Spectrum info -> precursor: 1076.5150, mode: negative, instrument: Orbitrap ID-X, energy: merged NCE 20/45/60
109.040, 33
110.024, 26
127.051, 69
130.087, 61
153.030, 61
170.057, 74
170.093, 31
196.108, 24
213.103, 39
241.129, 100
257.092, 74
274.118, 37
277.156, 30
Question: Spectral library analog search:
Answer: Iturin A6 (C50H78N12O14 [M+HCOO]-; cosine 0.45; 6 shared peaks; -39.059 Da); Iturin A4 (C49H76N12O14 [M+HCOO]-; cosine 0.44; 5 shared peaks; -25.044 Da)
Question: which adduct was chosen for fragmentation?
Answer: [M-H]-
Question: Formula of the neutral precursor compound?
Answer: C50H71N13O14
Question: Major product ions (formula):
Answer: 277.156 C15H21N2O3-; 257.092 C14H13N2O3-; 130.087 C6H12NO2-
Question: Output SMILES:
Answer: c1ccccc1CC(NC(=O)C(CCC(N)=O)NC(=O)CNC(=O)C(CC(N)=O)NC(=O)C(CCC(N)=O)NC(=O)C1CCCN1C(=O)C(CCC(N)=O)NC(=O)C(N)Cc1ccccc1)C(=O)NC(C(=O)O)C(C)CC
Question: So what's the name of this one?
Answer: Nucleoprotein (396-404)
